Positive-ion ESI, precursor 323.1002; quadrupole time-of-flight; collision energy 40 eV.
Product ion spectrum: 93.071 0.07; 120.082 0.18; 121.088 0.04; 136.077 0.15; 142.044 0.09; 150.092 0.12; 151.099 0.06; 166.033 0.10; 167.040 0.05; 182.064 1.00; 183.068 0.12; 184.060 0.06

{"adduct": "[M+H]+", "neutral_mass": "322.0922", "candidate_formulas": "C14H24ClO2PS (+1.9 ppm), C13H17ClF6 (+1.9 ppm), C14H18N4OS2 (+2.2 ppm), C8H16Cl2N10 (-2.2 ppm), C18H20ClFS (-9.0 ppm); 72 CHNOPSFCl formulas within 10 ppm", "formula": "C14H18N4OS2", "groups": "methoxy; thioether; pyridine", "smiles": "n1nc(SCc2ncc(C)c(OC)c2C)sc1NC1CC1"}
